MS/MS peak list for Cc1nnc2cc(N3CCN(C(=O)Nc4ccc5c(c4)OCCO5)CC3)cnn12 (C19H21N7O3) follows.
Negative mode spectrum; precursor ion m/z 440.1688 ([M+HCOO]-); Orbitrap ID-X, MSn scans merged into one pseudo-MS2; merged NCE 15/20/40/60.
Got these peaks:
50.0035:57[C3N-] 51.0113:32[C3HN-] 77.0145:43 120.0439:999[C5H4N4-] 121.0517:79[C5H5N4-] 133.0518:29[C6H5N4-] 147.0675:67[C7H7N4-] 174.0780:79[C8H8N5-] 190.1095:134[C9H12N5-] 217.1197:691 243.0995:120[C11H11N6O-] 394.1625:640[C19H20N7O3-]
